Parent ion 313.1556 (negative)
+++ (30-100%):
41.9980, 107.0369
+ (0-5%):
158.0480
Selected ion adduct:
[M-H]-
Elemental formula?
C18H22N2O3
Identify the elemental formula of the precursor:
C18H21N2O3-
Indicative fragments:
41.9980 = cyanate
Putative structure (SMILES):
CCOc1ccc(NC(=O)NCC(C)(O)c2ccccc2)cc1
Compound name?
1-(4-ethoxyphenyl)-3-(2-hydroxy-2-phenylpropyl)urea
MS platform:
Orbitrap ID-X
Energy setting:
60% (normalized)
